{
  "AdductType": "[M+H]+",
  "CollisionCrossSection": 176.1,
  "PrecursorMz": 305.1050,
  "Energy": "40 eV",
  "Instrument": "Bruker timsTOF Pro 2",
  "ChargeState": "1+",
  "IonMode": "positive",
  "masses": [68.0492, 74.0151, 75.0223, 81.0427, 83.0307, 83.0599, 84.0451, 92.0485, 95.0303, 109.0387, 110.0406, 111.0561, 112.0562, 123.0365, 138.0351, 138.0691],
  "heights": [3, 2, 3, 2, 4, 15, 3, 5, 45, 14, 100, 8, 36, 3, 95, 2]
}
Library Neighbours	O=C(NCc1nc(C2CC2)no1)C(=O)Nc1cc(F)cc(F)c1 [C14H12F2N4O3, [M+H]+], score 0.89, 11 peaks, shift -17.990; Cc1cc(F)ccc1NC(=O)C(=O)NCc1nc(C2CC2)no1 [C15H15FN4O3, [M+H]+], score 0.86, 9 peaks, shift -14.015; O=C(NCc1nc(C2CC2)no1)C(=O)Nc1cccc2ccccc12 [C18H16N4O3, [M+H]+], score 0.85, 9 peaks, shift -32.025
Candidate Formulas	C14H13FN4O3 (+1.8 ppm), C9H13F5N4O2 (+6.1 ppm), C12H10F2N8 (-6.3 ppm), C15H22Cl2O2 (-6.5 ppm); 54 CHNOPSFCl formulas within 10 ppm
Formula	C14H13FN4O3
Fragments	138.0351 C7H5FNO+; 112.0562 C6H7FN+; 110.0406 C6H5FN+; 95.0303 C6H4F+; 83.0599 C4H7N2+
Name	N-[(3-cyclopropyl-1,2,4-oxadiazol-5-yl)methyl]-N'-(3-fluorophenyl)ethanediamide
Smiles	O=C(NCc1nc(C2CC2)no1)C(=O)Nc1cccc(F)c1
